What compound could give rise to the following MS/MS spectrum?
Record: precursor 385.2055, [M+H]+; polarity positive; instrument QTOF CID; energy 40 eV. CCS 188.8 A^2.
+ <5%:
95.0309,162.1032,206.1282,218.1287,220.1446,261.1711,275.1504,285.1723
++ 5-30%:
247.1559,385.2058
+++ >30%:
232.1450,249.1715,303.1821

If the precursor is [M+H]+, then M = 385.2055 - 1.0073 = 384.1982 Da.
68 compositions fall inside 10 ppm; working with C18H26F2N4O3 (+2.4 ppm; RDBE 7).
Explained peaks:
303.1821 C16H23N4O2+, loss of C2H4F2O
275.1504 C14H19N4O2+, loss of C4H8F2O
249.1715 C13H21N4O+, loss of C5H6F2O2
232.1450 C13H18N3O+, loss of C5H9F2NO2
95.0309 C3H5F2O+, loss of C15H22N4O2
Give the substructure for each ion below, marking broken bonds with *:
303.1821 *CCC(=O)N1CCC(c2nccc(N3CCOCC3)n2)CC1
275.1504 *C(=O)N1CCC(c2nccc(N3CCOCC3)n2)CC1
249.1715 *N1CCC(c2nccc(N3CCOCC3)n2)CC1
232.1450 *CCC(CC*)c1nccc(N2CCOCC2)n1
Our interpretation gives 3-(2,2-difluoroethoxy)-1-{4-[4-(morpholin-4-yl)pyrimidin-2-yl]piperidin-1-yl}propan-1-one (C18H26F2N4O3): O=C(CCOCC(F)F)N1CCC(c2nccc(N3CCOCC3)n2)CC1
